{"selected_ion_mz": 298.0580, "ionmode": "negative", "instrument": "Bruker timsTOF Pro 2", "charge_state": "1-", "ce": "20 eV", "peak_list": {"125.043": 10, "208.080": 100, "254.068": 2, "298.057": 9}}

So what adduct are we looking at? [M-H]-. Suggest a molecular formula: C13H17NO3S2. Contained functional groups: carboxylic acid; amide; thioether; thiophene. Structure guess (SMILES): CCc1cc(C(=O)NC2(C(=O)O)CCSC2)sc1C.
